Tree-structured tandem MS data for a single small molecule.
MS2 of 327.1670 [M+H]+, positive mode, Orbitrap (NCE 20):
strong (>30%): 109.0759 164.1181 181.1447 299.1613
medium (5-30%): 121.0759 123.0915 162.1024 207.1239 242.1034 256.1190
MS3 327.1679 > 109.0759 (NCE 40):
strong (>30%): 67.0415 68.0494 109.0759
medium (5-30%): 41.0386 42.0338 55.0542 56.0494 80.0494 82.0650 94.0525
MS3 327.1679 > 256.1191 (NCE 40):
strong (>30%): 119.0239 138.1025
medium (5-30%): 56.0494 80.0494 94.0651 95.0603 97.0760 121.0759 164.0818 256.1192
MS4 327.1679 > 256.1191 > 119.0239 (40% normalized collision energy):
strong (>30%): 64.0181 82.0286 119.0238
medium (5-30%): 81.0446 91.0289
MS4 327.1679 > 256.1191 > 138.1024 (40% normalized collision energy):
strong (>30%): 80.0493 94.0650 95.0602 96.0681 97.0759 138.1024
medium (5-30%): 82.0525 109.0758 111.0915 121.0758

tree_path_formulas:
C15H19N8O+ -(C9H10N6O)-> C6H9N2+
{"formula": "C15H18N8O", "smiles": "CN1CC(NC(=O)c2ccn3nnnc3c2)C(c2cncn2C)C1"}
